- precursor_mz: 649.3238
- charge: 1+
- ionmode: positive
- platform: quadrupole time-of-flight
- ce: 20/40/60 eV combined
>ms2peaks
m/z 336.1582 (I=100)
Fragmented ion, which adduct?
[2M+Na]+
Based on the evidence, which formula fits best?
C19H23NO3
What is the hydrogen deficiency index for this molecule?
9
